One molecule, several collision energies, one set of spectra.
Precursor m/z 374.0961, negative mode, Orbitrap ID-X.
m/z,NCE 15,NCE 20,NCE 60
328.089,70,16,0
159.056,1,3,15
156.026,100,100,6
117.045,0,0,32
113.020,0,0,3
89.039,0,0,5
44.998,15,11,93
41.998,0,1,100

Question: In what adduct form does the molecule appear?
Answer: [M+HCOO]-
Question: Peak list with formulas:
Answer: 328.089 C17H12F2N3O2-, 159.056 C9H7N2O-, 117.045 C7H5N2-, 41.998 CNO-
Question: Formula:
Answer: C17H13F2N3O2
Question: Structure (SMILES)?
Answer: C(=O)(NCCc1nnc(-c2ccccc2)o1)c1ccc(F)c(F)c1
